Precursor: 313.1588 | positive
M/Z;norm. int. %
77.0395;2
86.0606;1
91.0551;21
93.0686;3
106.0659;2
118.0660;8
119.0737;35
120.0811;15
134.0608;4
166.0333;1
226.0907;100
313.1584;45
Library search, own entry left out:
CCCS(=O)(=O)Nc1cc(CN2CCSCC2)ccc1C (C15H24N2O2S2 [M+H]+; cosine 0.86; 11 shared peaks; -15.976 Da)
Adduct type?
[M+H]+
Possible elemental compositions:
C15H24N2O3S (+2.4 ppm), C20H21FO2 (-3.3 ppm), C11H23F2N4O2P (-3.7 ppm), C17H25ClO3 (+7.4 ppm), C8H21FN8O2S (+7.4 ppm); 34 CHNOPSFCl formulas within 10 ppm
Composition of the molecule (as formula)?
C15H24N2O3S
Elemental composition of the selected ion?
C15H25N2O3S+
Which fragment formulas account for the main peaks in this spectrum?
226.0907 C11H16NO2S+; 120.0811 C8H10N+; 119.0737 C8H9N+; 118.0660 C8H8N+; 93.0686 C7H9+; 91.0551 C7H7+
Which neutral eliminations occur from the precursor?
C4H9NO (morpholine) to 226.0907
Assigned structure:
CCCS(=O)(=O)Nc1cc(CN2CCOCC2)ccc1C
Which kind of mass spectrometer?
Bruker timsTOF Pro 2
Which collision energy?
20/40/60 eV combined
CCS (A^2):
173.3
